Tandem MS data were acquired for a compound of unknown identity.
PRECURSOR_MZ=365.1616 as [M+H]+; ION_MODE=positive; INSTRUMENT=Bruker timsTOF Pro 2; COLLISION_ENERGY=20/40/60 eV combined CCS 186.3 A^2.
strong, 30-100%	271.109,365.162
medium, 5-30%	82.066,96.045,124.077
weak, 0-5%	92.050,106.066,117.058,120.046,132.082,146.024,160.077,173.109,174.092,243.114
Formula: C20H20N4O3
Smiles: Cc1noc(C)c1C(C)C(=O)Nc1cccc(C(=O)Nc2ccccn2)c1
Name: 3-[2-(3,5-dimethyl-1,2-oxazol-4-yl)propanamido]-N-(pyridin-2-yl)benzamide
